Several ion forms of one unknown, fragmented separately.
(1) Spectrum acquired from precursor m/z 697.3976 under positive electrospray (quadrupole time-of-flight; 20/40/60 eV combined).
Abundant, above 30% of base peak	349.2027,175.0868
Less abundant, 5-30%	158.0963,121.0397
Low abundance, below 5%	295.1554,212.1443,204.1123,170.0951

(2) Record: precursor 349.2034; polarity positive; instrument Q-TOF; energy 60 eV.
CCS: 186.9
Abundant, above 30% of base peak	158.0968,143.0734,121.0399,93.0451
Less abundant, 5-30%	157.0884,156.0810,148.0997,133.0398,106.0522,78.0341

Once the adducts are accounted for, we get 348.1952 from 697.3976 as [2M+H]+, 348.1961 from 349.2034 as [M+H]+.
Q: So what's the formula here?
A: C21H24N4O
Q: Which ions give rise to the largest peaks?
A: from the [2M+H]+ precursor, 349.2027 C21H25N4O+, 175.0868 C10H11N2O+, 158.0963 C11H12N+, 121.0397 C6H5N2O+
Q: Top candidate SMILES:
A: Cc1ccc2c(CCNC(=O)c3ccc(NCC4CC4)nc3)c[nH]c2c1
